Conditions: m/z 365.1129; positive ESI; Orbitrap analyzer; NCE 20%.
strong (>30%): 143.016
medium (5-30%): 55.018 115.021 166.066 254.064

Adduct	[M+H]+
Candidate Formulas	C18H18F2N2O2S (-0.2 ppm), C23H21ClS (+1.0 ppm), C15H17ClN6O3 (+1.5 ppm), C14H27Cl2FO3S (+3.9 ppm); 62 CHNOPSFCl formulas within 5 ppm
Formula	C18H18F2N2O2S
Smiles	Fc1cccc(NC(=O)CCSCCC(=O)Nc2cccc(F)c2)c1
Name	3-{[3-(3-fluoroanilino)-3-oxopropyl]sulfanyl}-N-(3-fluorophenyl)propanamide
